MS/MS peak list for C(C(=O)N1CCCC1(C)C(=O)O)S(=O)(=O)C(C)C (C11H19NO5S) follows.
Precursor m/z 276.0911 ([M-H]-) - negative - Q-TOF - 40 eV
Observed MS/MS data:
147.017 10%, 147.012 60%, 128.072 100%, 103.957 65%, 60.975 7%
Collision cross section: 161.7
